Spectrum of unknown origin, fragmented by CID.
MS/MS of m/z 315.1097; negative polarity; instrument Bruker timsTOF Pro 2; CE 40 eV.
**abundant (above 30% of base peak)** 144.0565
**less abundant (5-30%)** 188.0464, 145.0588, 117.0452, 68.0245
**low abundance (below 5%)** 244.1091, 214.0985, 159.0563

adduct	[M-H]-
fragments	144.0565 C8H6N3-; 68.0245 C2H2N3-
formula	C15H16N4O4
rdbe	10
groups	carboxylic acid; amide; benzene ring; morpholine
name	2-{4-[3-(1H-1,2,4-triazol-1-yl)benzoyl]morpholin-2-yl}acetic acid
smiles	O=C(O)CC1CN(C(=O)c2cccc(-n3cncn3)c2)CCO1
